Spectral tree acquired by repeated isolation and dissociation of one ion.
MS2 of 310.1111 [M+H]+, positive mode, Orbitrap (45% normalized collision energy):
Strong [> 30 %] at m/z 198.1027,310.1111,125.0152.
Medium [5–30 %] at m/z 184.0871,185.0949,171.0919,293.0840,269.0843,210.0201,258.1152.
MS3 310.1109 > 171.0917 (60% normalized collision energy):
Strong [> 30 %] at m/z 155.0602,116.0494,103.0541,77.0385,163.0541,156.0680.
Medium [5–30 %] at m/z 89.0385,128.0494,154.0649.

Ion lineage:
C18H17ClN3+ -(C7H6ClN)-> C11H11N2+
Q: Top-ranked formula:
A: C18H16ClN3
Q: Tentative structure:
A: Cc1cc2n(n1)C(c1ccc(Cl)cc1)Nc1c(C)cccc1-2
